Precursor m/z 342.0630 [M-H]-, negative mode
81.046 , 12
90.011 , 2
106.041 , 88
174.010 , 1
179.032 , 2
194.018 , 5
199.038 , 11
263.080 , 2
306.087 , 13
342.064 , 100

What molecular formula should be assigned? C15H13ClF3N3O. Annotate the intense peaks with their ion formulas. 306.087 C15H11F3N3O-, 106.041 C5H4N3-, 81.046 C4H5N2-. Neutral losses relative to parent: ClH (hydrogen chloride) to 306.087. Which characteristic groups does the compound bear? amide, benzene ring, pyrazole, trifluoromethyl, aryl chloride. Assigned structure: Cc1[nH]ncc1C(=O)NC1(c2cc(C(F)(F)F)ccc2Cl)CC1. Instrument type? Bruker timsTOF Pro 2. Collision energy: 20/40/60 eV combined. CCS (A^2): 180.0.
